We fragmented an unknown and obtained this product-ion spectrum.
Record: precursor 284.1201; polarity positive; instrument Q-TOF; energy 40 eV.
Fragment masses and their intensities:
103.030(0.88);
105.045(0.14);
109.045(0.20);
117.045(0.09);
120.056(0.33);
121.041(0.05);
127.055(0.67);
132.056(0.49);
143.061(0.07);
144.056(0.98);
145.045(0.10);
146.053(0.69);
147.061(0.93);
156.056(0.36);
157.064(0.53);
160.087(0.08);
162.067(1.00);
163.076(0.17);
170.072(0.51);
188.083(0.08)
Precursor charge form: [M+H]+
Deduce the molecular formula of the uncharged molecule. C16H14FN3O
SMILES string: N#Cc1ccc(N2CC(O)CC2c2ccc(F)cc2)nc1
